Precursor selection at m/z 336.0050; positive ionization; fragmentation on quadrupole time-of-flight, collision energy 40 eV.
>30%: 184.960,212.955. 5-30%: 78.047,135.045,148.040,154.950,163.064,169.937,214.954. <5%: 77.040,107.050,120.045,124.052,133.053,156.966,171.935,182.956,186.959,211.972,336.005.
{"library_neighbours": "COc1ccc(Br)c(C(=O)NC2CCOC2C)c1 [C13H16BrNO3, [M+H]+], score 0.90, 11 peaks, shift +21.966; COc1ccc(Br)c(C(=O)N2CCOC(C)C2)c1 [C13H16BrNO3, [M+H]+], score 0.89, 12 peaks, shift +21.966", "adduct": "[M+H]+", "neutral_mass": "334.9969", "formula": "C12H12BrF2NO3", "smiles": "COc1ccc(Br)c(C(=O)N2CC(OC(F)F)C2)c1"}
